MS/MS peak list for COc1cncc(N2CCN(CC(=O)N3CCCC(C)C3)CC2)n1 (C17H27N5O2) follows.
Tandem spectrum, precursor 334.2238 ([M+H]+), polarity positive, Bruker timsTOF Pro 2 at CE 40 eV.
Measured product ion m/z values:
82.066	9	C5H8N+
98.085	4	C5H10N2+
108.069	2	C6H8N2+
126.067	4	C5H8N3O+
137.059	5
150.067	4	C7H8N3O+
152.083	34	C7H10N3O+
163.075	9
164.082	14	C8H10N3O+
176.083	5	C9H10N3O+
177.079	5	C8H9N4O+
178.099	33	C9H12N3O+
179.097	5
192.102	61
207.125	100	C10H15N4O+
Ion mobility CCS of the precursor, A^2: 189.3
